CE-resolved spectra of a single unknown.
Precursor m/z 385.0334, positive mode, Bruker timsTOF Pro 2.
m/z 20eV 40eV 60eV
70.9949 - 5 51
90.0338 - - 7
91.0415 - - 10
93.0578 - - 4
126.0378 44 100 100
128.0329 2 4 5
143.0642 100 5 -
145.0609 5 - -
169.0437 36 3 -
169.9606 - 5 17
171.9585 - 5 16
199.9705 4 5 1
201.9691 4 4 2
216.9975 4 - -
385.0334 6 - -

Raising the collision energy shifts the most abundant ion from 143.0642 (C6H11N2S+) to 126.0378 (C6H8NS+).
{"adduct": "[M+H]+", "fragments": "169.9606 C6H5BrN+, 169.0437 C7H9N2OS+, 143.0642 C6H11N2S+, 126.0378 C6H8NS+, 91.0415 C6H5N+", "formula": "C14H17BrN4O2S", "smiles": "CCc1nc(CNC(=O)NCc2cc(Br)cnc2OC)cs1", "name": "1-[(5-bromo-2-methoxypyridin-3-yl)methyl]-3-[(2-ethyl-1,3-thiazol-4-yl)methyl]urea"}
